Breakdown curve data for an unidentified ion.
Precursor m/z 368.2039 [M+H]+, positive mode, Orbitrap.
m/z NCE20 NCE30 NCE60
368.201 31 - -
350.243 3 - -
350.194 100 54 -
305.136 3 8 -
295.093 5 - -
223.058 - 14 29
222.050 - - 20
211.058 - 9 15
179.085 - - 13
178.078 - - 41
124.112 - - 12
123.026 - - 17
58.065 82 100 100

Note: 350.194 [C23H28NS+] is the top peak at low CE, replaced by 58.065 [C3H8N+] once the energy is high.
{"fragments": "350.194 C23H28NS+; 223.058 C15H11S+; 222.050 C15H10S+; 211.058 C14H11S+; 179.085 C14H11+; 178.078 C14H10+; 124.112 C8H14N+; 123.026 C7H7S+", "formula": "C23H29NOS", "smiles": "CN(C)CC1CCCCC1C1(O)c2ccccc2CSc2ccccc21"}
